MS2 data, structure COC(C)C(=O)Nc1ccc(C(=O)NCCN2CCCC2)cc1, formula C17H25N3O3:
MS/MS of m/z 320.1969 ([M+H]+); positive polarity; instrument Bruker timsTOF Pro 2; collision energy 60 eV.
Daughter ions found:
strong (>30%): 120.045 146.061 189.103
medium (5-30%): 91.055 92.050 117.058 118.065 163.087
Collision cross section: 188.4
